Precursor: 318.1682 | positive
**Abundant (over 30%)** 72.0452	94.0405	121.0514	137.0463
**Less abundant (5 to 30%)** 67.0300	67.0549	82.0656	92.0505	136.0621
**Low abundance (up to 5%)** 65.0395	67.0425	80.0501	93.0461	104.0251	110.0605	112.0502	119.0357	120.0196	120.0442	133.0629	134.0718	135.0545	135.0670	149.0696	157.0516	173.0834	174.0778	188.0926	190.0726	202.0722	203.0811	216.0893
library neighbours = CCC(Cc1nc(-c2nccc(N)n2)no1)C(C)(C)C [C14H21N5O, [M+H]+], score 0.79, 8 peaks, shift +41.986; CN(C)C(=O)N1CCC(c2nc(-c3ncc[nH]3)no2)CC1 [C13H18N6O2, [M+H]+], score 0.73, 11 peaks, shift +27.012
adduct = [M+H]+
neutral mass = 317.1600
formula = C14H19N7O2
precursor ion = C14H20N7O2+
fragments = 136.0621 C5H6N5+, 121.0514 C5H5N4+, 94.0405 C4H4N3+, 92.0505 C6H6N+, 82.0656 C5H8N+, 72.0452 C3H6NO+, 67.0549 C5H7+, 67.0300 C3H3N2+
smiles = CN(C)C(=O)N1CCC(c2nc(-c3nccc(N)n3)no2)CC1
name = 4-[3-(4-aminopyrimidin-2-yl)-1,2,4-oxadiazol-5-yl]-N,N-dimethylpiperidine-1-carboxamide
instrument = Bruker timsTOF Pro 2
collision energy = 60 eV
ccs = 170.5
